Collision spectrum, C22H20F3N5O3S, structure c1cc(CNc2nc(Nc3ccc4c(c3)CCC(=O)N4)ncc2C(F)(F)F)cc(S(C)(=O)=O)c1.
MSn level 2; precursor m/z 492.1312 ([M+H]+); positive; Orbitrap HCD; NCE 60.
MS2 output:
91.054 68 C7H7+;
169.032 999 C6H3F2N4+;
187.074 72;
197.083 90;
209.083 88 C12H9N4+;
251.093 148;
322.092 83 C14H11F3N5O+;
323.100 101
